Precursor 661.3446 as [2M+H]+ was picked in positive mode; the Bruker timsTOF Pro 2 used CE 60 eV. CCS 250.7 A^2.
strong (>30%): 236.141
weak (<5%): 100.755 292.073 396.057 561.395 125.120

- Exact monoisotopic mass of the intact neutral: 330.1692
- What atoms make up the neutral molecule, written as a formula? C17H22N4O3
- Rings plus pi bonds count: 9
- Structure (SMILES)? C(Oc1cccnc1)C1CC(OC)CN1C(=O)c1cc(CC)n[nH]1
